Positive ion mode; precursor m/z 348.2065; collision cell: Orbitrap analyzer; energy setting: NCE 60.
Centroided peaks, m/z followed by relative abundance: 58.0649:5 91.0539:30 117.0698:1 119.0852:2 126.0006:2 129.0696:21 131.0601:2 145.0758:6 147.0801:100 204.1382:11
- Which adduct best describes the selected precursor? [M+H]+
- What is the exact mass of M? 347.1998
- Ion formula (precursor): C22H26N3O+
- Identify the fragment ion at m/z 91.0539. C7H7+
- Neutral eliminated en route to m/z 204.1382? C9H8N2
- Do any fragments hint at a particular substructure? 91.0539 = benzyl/tropylium
- Composition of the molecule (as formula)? C22H25N3O
- Total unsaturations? 12
- List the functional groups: amide, benzene ring, imidazole
- Translate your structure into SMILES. O=C(CCCc1ccccc1)NCCCn1ccnc1-c1ccccc1
